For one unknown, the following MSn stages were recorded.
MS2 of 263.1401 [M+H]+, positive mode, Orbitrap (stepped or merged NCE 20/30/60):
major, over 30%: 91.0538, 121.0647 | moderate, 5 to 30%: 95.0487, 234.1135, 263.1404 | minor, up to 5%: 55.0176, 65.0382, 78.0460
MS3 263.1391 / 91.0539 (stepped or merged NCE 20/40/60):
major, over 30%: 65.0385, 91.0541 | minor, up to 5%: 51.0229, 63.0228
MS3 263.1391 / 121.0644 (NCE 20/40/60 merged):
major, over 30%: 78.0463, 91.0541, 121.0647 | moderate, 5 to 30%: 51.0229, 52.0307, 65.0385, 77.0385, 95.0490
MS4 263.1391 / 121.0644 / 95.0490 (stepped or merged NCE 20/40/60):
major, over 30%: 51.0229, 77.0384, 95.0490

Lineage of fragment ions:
C14H19N2O3+, minus C7H12N2O3 gives C7H7+
C14H19N2O3+, minus C6H10N2O2 gives C8H9O+, minus C2H2 gives C6H7O+
Q: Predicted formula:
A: C14H18N2O3
Q: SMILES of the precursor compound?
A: COc1cccc(CNC(=O)C2CCC(=O)NC2)c1
